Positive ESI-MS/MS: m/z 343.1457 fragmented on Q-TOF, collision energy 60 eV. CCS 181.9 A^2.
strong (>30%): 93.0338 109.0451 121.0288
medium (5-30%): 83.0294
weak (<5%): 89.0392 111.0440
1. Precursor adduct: [M+H]+
2. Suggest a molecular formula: C19H19FN2O3
3. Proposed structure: O=C(Cc1ccc(F)cc1)N1CCN(C(=O)c2cccc(O)c2)CC1
